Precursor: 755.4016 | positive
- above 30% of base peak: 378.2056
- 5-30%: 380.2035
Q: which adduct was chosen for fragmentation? [2M+H]+
Determine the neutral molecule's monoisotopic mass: 377.1982
Identify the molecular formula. C19H28ClN5O
What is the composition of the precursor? C38H57Cl2N10O2+
Key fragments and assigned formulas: 378.2056 C19H29ClN5O+
MS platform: Bruker timsTOF Pro 2
Which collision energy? 20 eV
Collision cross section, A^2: 272.8
